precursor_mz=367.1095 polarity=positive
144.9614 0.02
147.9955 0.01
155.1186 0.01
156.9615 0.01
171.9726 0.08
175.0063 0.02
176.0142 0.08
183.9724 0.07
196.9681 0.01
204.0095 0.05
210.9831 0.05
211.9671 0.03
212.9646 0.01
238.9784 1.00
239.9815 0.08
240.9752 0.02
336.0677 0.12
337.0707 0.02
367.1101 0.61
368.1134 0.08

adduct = [M+H]+
candidate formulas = C17H20Cl2N4O (+2.2 ppm), C15H25Cl2N2O2P (-2.3 ppm), C16H20ClN4O2P (+2.7 ppm), C18H20FO5P (-2.8 ppm); 135 CHNOPSFCl formulas within 10 ppm
formula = C17H20Cl2N4O
fragments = 336.0677 C16H16Cl2N3O+; 238.9784 C10H5Cl2N2O+; 210.9831 C9H5Cl2N2+
groups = amide, secondary amine, benzene ring, piperidine, pyrazole, aryl chloride
smiles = CNCC1CCCN(C(=O)c2cnn(-c3ccc(Cl)cc3Cl)c2)C1
instrument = Bruker timsTOF Pro 2
collision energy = stepped 20/40/60 eV
ccs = 189.1
